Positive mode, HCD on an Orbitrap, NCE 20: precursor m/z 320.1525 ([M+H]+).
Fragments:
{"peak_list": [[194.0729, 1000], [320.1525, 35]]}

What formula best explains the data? C17H22ClN3O
Precursor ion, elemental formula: C17H23ClN3O+
Peak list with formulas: 194.0729 C11H13ClN+
Structure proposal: CC(C)(C)c1nnc(CN2CCCC2c2ccccc2Cl)o1
